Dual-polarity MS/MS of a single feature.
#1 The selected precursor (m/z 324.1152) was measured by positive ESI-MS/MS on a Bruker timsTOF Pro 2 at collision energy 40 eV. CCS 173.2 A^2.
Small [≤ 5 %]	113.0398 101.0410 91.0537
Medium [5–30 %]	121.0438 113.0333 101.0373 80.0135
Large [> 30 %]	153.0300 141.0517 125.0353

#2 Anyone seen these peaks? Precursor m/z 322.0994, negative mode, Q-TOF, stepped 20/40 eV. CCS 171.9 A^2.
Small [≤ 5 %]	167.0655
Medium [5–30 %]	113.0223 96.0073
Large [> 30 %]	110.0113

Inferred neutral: 323.1079 from 324.1152 as [M+H]+; 323.1067 from 322.0994 as [M-H]-
Give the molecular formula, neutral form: C15H15F2N3O3
Fragment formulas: from the [M-H]- precursor, 113.0223 C6H3F2-, 110.0113 C4H2N2O2-, 96.0073 C4H2NO2-
Give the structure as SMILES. CC(c1ccc(F)c(F)c1)N(C)C(=O)Cn1[nH]c(=O)ccc1=O
Known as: N-[1-(3,4-difluorophenyl)ethyl]-2-(3,6-dioxo-1,2,3,6-tetrahydropyridazin-1-yl)-N-methylacetamide
